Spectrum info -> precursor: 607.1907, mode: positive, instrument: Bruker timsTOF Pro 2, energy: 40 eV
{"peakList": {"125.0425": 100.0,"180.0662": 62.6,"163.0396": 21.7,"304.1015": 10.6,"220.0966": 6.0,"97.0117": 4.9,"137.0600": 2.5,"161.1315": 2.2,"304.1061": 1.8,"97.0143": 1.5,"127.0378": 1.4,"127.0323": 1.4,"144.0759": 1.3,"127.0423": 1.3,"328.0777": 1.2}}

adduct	[2M+H]+
neutral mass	303.0929
formula	C16H17NO3S
fragments	304.1015 C16H18NO3S+, 220.0966 C12H14NO3+, 180.0662 C9H10NO3+, 163.0396 C9H7O3+, 125.0425 C7H9S+, 97.0117 C5H5S+
groups	amide; benzene ring; thiophene
smiles	CCC(NC(=O)c1ccc2c(c1)OCCO2)c1cccs1
